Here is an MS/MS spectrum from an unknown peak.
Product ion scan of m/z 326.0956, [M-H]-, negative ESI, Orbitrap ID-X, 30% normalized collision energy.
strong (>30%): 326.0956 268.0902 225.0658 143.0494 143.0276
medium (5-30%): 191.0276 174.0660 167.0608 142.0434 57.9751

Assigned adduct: [M-H]-. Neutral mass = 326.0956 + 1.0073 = 327.1029 Da.
Within 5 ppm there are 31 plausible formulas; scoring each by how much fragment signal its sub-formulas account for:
C8H16F2N7O3P +2.6 ppm, 98%
C17H17N3O2S -3.9 ppm, 100%
C8H19FN7O2PS -4.2 ppm, 100%
Equal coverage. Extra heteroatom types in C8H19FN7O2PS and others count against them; C17H17N3O2S stands (-3.9 ppm, RDBE 11).
How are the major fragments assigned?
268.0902 C15H14N3S-, loss of C2H2O2
143.0494 C10H7O-, loss of C7H9N3OS
142.0434 C5H8N3S-, loss of C12H8O2
Our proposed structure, CC(C)c1nnc(NC(=O)COc2ccc3ccccc3c2)s1, matches the formula C17H17N3O2S.
